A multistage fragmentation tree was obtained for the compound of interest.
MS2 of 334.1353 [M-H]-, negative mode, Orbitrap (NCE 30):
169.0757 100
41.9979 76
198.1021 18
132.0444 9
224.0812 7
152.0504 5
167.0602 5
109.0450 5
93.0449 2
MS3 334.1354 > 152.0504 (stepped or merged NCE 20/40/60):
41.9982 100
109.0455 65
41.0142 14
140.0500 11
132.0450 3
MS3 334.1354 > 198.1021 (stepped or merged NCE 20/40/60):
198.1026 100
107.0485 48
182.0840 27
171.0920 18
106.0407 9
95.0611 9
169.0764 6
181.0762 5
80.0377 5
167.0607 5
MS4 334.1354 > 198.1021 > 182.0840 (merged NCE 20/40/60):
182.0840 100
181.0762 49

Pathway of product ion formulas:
C20H17FN3O- -(C9H11FN2O)-> C11H6N-
C20H17FN3O- -(C8H5FO)-> C12H12N3- -(H2N)-> C12H10N2-
{"formula": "C20H18FN3O", "smiles": "O=C(Cc1ccccc1F)N1CCc2[nH]cnc2C1c1ccccc1", "name": "2-(2-FLUOROPHENYL)-1-{4-PHENYL-1H,4H,5H,6H,7H-IMIDAZO[4,5-C]PYRIDIN-5-YL}ETHAN-1-ONE"}
